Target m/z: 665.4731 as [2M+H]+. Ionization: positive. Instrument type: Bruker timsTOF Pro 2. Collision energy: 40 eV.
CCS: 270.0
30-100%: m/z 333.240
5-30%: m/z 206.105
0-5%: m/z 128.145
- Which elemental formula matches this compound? C17H28N6O
- What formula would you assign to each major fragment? 333.240 C17H29N6O+; 206.105 C9H12N5O+
- Give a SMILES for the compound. CC1(C)C(CNC(=O)Nc2cnc(N3CCNCC3)nc2)C1(C)C
